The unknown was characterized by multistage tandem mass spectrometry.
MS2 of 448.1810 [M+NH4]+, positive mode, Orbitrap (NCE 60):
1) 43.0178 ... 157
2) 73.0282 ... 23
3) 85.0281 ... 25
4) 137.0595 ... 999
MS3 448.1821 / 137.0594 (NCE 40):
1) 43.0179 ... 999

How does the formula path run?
C19H30NO11+, minus C11H21NO9 gives C8H9O2+
Determine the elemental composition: C19H26O11. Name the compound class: Organooxygen compounds / Carbohydrates and carbohydrate conjugates. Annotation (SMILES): CC(=O)c1ccc(OC2OC(COC3OCC(O)C(O)C3O)C(O)C(O)C2O)cc1. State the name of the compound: Bungeiside C. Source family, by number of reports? Asteraceae.
